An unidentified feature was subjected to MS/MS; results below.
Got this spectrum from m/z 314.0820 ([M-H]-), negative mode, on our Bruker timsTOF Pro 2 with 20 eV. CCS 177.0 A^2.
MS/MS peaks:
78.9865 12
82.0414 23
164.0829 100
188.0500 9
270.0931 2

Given [M-H]-, one obtains M = 314.0820 + 1.0073 = 315.0893 Da.
56 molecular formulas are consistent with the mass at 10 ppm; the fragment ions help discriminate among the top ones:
C11H15FN5O3P -1.2 ppm, 100%
C12H17N3O5S +1.2 ppm, 100%
C10H22NO6PS -4.0 ppm, 100%
C11H22ClNO5S -4.6 ppm, 100%
Result: C12H17N3O5S (+1.2 ppm, RDBE 6). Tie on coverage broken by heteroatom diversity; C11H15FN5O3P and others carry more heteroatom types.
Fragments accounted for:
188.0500 C6H10N3O2S-, loss of C6H6O3
164.0829 C8H10N3O-, loss of C4H6O4S
82.0414 C3H4N3-, loss of C9H12O5S
78.9865 CH3O2S-, loss of C11H13N3O3
Substructure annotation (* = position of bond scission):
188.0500 *Nc1ccn(CCS(C)(=O)=O)n1
164.0829 *n1ccc(NC(=O)C2(*)CCC2)n1
82.0414 *Nc1ccn(*)n1
78.9865 *S(C)(=O)=O
Conclusion: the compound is CS(=O)(=O)CCn1ccc(NC(=O)C2(C(=O)O)CCC2)n1, formula C12H17N3O5S.
